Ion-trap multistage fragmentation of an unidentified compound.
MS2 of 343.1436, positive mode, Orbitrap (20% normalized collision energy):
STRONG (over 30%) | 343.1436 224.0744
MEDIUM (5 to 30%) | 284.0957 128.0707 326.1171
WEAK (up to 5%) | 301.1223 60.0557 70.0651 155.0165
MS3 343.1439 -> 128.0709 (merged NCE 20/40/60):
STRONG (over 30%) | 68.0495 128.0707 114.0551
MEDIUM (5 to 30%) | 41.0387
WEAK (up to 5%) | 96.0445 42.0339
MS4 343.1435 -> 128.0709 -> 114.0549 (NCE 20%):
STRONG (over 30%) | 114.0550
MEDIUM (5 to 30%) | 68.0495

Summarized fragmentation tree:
C14H23N4O4S+ -(C8H13N3O2S)-> C6H10NO2+ -(CH2)-> C5H8NO2+
ADDUCT: [M+H]+
FORMULA: C14H22N4O4S
NAME: Tame
SMILES: COC(=O)C(CCCN=C(N)N)NS(=O)(=O)c1ccc(C)cc1
